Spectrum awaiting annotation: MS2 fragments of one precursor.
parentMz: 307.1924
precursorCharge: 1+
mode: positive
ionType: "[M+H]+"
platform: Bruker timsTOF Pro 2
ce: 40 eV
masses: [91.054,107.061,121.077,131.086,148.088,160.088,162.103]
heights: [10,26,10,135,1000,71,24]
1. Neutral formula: C19H22N4
2. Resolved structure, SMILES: Cc1cc(C)n2c(CNC3CCc4c(C)cccc43)cnc2n1
